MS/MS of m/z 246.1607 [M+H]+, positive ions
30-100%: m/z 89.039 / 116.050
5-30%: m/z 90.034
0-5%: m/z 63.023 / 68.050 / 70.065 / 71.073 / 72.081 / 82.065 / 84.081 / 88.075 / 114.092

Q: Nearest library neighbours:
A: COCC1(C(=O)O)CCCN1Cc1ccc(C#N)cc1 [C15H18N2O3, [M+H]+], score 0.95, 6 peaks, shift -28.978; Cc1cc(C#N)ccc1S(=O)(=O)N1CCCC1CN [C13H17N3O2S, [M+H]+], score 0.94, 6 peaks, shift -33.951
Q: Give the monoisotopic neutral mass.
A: 245.1528
Q: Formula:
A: C14H19N3O
Q: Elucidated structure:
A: O1CCN(C)CC1CNCc1cccc(C#N)c1
Q: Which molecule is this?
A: 3-({[(4-methylmorpholin-2-yl)methyl]amino}methyl)benzonitrile
Q: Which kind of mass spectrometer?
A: Bruker timsTOF Pro 2
Q: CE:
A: 60 eV
Q: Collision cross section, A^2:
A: 156.1
